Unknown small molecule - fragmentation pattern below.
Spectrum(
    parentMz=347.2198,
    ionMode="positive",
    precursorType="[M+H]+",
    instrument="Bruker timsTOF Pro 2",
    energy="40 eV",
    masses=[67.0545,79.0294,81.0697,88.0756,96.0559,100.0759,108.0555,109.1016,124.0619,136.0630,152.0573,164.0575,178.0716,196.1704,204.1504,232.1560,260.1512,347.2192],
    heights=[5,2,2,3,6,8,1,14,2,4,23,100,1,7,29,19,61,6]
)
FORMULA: C17H26N6O2
GROUPS: tertiary amine; aniline nitrogen; morpholine
SMILES: O=c1[nH]nc2ccc(NCC3(CN4CCOCC4)CCCCC3)nn12
